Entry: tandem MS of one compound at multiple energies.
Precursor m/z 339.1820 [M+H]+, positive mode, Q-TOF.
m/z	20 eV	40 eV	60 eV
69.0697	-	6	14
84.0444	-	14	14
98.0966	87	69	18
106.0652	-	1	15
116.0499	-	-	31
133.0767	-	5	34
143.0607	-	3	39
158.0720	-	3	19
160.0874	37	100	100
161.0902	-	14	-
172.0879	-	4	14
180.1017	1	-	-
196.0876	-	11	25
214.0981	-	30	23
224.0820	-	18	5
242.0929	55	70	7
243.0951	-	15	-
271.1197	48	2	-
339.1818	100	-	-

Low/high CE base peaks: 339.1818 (C19H23N4O2+) / 160.0874 (C9H10N3+).
1. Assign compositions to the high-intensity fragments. 271.1197 C14H15N4O2+; 242.0929 C13H12N3O2+; 224.0820 C13H10N3O+; 214.0981 C12H12N3O+; 196.0876 C12H10N3+; 172.0879 C10H10N3+; 160.0874 C9H10N3+; 158.0720 C9H8N3+
2. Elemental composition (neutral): C19H22N4O2
3. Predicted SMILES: C(=O)(Nc1cccc(-c2ccn[nH]2)c1)C1CC(=O)N(C2CCCC2)C1
